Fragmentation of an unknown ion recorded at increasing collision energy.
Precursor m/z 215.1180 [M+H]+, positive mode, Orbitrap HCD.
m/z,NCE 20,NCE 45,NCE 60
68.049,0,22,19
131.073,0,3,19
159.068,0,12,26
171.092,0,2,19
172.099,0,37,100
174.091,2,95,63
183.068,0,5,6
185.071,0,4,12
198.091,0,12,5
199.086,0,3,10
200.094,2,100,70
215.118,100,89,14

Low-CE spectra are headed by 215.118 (C13H15N2O+); high-CE spectra are headed by 172.099 (C11H12N2+).
1. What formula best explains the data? C13H14N2O
2. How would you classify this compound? Alkaloids and derivatives > Harmala alkaloids
3. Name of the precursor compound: harmaline
4. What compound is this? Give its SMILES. COc1ccc2c3c([nH]c2c1)C(C)=NCC3
5. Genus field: Peganum
